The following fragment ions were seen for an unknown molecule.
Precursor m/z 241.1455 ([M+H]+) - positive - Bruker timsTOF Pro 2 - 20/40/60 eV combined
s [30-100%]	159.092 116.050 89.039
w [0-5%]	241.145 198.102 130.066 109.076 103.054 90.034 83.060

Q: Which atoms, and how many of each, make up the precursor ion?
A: C14H17N4+
Q: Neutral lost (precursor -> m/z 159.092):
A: C4H6N2
Q: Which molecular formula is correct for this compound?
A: C14H16N4
Q: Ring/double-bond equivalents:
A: 9
Q: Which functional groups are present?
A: secondary amine, nitrile, benzene ring, pyrazole
Q: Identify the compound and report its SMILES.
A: Cc1cnn(CCNCc2ccc(C#N)cc2)c1
Q: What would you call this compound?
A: 4-({[2-(4-methyl-1H-pyrazol-1-yl)ethyl]amino}methyl)benzonitrile
